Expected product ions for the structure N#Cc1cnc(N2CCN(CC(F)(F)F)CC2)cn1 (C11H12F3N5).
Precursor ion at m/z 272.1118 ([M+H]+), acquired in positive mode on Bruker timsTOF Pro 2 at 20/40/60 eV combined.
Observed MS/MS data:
Big peaks: 126.0537 [C4H7F3N+] / 147.0678 [C7H7N4+] / 272.1123 [C11H13F3N5+]
Mid-size peaks: 77.0141 [C4HN2+] / 104.0254 [C5H2N3+] / 106.0467 [C4H6F2N+] / 120.0569 [C6H6N3+] / 173.0835 [C9H9N4+]
Small peaks: 93.0455 / 94.0408 [C4H4N3+] / 110.0218 [C3H3F3N+] / 121.0548 / 145.0519 [C7H5N4+]
CCS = 162.2
